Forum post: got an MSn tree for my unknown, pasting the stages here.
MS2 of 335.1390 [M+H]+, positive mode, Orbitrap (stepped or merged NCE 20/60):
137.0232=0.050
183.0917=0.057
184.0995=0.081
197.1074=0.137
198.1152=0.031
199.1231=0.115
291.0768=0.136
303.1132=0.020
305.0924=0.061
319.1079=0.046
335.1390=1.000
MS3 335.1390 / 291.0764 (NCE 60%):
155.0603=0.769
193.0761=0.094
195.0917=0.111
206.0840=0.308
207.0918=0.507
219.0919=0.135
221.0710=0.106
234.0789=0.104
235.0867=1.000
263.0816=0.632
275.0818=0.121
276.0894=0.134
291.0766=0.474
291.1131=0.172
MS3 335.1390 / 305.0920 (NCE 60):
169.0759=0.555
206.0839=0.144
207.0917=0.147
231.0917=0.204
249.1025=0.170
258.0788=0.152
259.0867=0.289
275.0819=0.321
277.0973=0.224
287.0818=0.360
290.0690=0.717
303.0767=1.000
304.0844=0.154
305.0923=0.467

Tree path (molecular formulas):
C20H19N2O3+, minus C3H8 gives C17H11N2O3+
C20H19N2O3+, minus C2H6 gives C18H13N2O3+
Composition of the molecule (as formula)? C20H18N2O3. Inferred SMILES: c12ccc(O)cc1oc(C(C)C)c(-c1nc3ccccc3n1C)c2=O.
